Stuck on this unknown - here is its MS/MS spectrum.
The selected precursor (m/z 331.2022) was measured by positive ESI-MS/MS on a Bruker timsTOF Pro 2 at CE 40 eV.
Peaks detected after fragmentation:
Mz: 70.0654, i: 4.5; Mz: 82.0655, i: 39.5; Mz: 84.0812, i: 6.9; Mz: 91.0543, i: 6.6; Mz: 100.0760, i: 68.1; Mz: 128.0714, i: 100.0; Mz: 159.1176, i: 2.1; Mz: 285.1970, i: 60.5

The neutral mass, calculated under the [M+H]+ assumption, is 331.2022 - 1.0073 = 330.1949 Da.
Exam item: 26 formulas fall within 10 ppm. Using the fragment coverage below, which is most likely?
C19H26N2O3 +1.8 ppm, 100%
C13H27N6O2P +4.9 ppm, 100%
C12H23FN8O2 +6.4 ppm, 100%
Result: C19H26N2O3 (+1.8 ppm, RDBE 8). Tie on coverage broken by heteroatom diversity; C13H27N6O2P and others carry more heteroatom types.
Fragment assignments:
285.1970 C18H25N2O+, loss of formic acid (or H2O + CO) (CH2O2)
128.0714 C6H10NO2+, loss of C13H17NO
100.0760 C5H10NO+, loss of C14H17NO2
91.0543 C7H7+, loss of C12H20N2O3
84.0812 C5H10N+, loss of C14H17NO3
82.0655 C5H8N+, loss of C14H19NO3
70.0654 C4H8N+, loss of C15H19NO3; pyrrolinium (proline/pyrrolidine immonium)
Note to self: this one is O=C(CN1CCCC1C(=O)O)NCC1(c2ccccc2)CCCC1, C19H26N2O3.
Similar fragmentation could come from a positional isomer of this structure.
